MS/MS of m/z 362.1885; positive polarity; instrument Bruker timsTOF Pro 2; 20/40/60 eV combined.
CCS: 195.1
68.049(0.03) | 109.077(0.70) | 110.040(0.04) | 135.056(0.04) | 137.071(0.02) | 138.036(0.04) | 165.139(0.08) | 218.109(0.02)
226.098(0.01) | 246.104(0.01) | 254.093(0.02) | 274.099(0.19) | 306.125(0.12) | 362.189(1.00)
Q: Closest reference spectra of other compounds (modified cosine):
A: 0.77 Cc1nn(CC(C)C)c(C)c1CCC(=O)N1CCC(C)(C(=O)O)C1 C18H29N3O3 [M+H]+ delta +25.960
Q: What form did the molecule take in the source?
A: [M+H]+
Q: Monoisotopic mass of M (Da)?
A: 361.1802
Q: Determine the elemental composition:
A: C19H24FN3O3
Q: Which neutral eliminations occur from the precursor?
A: C4H8 (butene) to 306.125
Q: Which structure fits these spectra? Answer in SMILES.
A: COC(=O)c1ccc(F)c(NC(=O)Cc2c(C)nn(CC(C)C)c2C)c1
